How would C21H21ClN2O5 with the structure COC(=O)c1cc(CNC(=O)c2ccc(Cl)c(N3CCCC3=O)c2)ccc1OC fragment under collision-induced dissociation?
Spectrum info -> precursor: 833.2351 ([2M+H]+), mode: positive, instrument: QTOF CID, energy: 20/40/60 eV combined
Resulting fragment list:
over 30%: 385.096 [C20H18ClN2O4+] 417.122 [C21H22ClN2O5+]. 5 to 30%: 149.060 [C9H9O2+] 179.071 [C10H11O3+] 833.236.
